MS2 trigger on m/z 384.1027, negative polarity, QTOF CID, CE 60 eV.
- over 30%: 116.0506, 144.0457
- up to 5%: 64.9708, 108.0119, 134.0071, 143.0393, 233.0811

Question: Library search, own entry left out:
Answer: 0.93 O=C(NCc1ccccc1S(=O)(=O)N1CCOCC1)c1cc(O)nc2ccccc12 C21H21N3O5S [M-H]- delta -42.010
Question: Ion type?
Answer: [M-H]-
Question: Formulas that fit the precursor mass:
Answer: C19H19N3O4S (+0.9 ppm), C17H21F2N3OS2 (+1.5 ppm), C14H22F3N3O2S2 (-1.5 ppm), C16H26ClF2NOS2 (-3.3 ppm), C16H20F5NO2S (-9.1 ppm); 133 CHNOPSFCl formulas within 10 ppm
Question: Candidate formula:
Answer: C19H19N3O4S
Question: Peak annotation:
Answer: 144.0457 C9H6NO-, 116.0506 C8H6N-, 108.0119 C2H6NO2S-
Question: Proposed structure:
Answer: CN(C)S(=O)(=O)c1ccccc1CNC(=O)c1cc(O)nc2ccccc12
